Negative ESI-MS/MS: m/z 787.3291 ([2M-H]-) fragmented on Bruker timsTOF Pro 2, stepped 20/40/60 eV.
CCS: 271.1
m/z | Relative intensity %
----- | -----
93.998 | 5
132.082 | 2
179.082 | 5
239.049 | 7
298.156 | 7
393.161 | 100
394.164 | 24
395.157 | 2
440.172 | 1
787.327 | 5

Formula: C18H26N4O4S
Smiles: CNS(=O)(=O)Cc1ccc(CNC(=O)N2CCCC3C(=O)N(C)CC32)cc1
